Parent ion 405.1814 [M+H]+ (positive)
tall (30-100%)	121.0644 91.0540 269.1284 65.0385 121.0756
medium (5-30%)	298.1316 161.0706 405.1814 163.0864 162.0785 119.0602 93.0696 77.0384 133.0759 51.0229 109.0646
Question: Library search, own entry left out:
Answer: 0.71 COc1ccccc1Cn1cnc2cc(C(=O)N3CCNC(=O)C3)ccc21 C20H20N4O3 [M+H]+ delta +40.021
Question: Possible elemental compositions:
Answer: C17H24N8O2S (-0.4 ppm), C24H24N2O4 (+1.3 ppm), C19H33ClN2OS2 (+4.6 ppm); 61 CHNOPSFCl formulas within 5 ppm
Question: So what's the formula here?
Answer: C24H24N2O4
Question: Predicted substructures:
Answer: amide; benzene ring
Question: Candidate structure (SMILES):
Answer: Cc1ccc(OCC(=O)Nc2ccc(NC(=O)COc3ccc(C)cc3)cc2)cc1
Question: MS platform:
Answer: Orbitrap ID-X, MSn scans merged into one pseudo-MS2
Question: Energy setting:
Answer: stepped or merged NCE 20/30/40/60
